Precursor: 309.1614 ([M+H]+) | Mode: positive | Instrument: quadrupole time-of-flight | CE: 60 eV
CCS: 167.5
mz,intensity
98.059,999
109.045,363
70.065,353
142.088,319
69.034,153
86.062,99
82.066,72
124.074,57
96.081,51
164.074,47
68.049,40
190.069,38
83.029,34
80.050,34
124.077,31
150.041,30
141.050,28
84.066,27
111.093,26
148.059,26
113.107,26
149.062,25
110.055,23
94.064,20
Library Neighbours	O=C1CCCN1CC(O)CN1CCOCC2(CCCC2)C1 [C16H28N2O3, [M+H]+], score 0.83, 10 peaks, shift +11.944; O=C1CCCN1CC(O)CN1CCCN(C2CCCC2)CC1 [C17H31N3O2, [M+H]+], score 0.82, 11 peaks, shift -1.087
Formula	C16H21FN2O3
Fragments	142.088 C7H12NO2+, 109.045 C7H6F+, 98.059 C5H8NO+, 70.065 C4H8N+, 69.034 C4H5O+
Diagnostic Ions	109.045 = fluorobenzyl; 70.065 = pyrrolinium (proline/pyrrolidine immonium)
Groups	lactam; alcohol; tertiary amine; benzene ring; aryl fluoride
Smiles	O=C1CCCN1CC(O)CN1CCOc2c(F)cccc2C1
